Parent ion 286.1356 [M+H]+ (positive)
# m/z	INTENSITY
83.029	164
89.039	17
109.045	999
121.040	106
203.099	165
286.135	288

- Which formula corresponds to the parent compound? C16H16FN3O
- Name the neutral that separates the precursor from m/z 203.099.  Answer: C4H5NO
- Do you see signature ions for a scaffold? 109.045 = fluorobenzyl
- Rings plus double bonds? 10
- SMILES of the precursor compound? C=CCNC(=O)c1ccc(NCc2cccc(F)c2)nc1
- Name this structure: 6-{[(3-fluorophenyl)methyl]amino}-N-(prop-2-en-1-yl)pyridine-3-carboxamide
- Which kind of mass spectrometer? Bruker timsTOF Pro 2
- Which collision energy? 20/40/60 eV combined
- Collision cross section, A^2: 172.5
